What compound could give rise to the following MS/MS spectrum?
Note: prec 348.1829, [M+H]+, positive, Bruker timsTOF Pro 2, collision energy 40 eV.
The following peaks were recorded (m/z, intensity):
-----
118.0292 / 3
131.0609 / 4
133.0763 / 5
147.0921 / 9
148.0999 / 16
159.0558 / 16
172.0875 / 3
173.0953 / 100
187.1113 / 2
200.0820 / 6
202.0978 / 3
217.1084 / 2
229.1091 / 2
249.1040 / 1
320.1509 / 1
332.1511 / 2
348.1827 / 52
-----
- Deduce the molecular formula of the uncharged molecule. C20H21N5O
- Can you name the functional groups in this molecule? amide, aniline nitrogen, benzene ring
- Translate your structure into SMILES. Cc1nc(C)n(-c2ccc(C(=O)N3CCN(C)c4ccccc43)cc2)n1
